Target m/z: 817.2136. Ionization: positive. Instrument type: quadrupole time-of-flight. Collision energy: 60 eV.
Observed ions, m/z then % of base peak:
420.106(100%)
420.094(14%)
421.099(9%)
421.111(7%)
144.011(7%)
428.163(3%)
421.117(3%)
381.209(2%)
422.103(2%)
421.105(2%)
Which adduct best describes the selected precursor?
[2M+Na]+
Exact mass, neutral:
397.1130
Elemental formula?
C17H23N3O4S2
Connectivity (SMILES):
O=C(CN1CSCC1=O)Nc1ccc(S(=O)(=O)N2CCCCCC2)cc1
